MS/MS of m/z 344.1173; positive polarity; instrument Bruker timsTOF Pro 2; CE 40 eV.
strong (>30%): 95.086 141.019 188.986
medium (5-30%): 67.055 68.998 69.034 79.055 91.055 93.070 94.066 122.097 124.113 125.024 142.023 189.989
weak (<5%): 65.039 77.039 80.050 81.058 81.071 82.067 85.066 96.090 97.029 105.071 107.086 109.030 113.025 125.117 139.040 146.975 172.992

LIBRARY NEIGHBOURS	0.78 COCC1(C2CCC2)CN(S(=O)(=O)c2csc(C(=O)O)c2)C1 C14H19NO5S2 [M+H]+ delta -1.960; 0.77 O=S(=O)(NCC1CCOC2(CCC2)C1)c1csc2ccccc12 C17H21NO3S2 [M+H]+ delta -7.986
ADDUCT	[M+H]+
NEUTRAL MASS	343.1090
FORMULA	C15H21NO6S
RDBE	6
NAME	4-{[3-cyclobutyl-3-(methoxymethyl)azetidin-1-yl]sulfonyl}-5-methylfuran-2-carboxylic acid
SMILES	COCC1(C2CCC2)CN(S(=O)(=O)c2cc(C(=O)O)oc2C)C1
